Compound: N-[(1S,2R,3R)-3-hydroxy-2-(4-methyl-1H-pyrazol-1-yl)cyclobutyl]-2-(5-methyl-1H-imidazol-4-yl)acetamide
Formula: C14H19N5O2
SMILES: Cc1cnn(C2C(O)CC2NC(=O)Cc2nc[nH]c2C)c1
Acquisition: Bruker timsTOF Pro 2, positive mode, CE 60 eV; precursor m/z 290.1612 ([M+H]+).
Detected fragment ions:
68.050 5 C4H6N+
83.060 8 C4H7N2+
95.061 100 C5H7N2+
123.055 14 C6H7N2O+
